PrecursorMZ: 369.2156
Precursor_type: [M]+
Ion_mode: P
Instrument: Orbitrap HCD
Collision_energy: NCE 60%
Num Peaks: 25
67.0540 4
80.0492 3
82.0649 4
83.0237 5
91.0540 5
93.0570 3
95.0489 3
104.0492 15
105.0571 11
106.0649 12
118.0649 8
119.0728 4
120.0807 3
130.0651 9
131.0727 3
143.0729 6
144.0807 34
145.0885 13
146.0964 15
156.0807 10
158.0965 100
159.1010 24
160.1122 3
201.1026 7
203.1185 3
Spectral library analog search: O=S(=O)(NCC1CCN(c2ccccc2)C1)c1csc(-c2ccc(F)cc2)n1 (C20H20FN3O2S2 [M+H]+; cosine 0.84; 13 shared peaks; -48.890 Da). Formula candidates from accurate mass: C20H27N5O2 (-0.9 ppm), C11H29FN9O2P (-1.2 ppm), C15H30F3N5S (-3.4 ppm); 16 CHNOPSFCl formulas within 5 ppm. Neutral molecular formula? C20H27N5O2. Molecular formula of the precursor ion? C20H27N5O2+. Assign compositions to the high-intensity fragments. 158.0965 C11H12N+, 146.0964 C10H12N+, 145.0885 C10H11N+, 144.0807 C10H10N+, 104.0492 C7H6N+. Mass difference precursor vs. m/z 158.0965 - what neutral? C9H15N4O2. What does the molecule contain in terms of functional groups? aniline nitrogen; urea; benzene ring; piperidine; pyrrolidine. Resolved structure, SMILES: Cc1noc(C2CCCN(C(=O)NCC3CCN(c4ccccc4)C3)C2)n1.
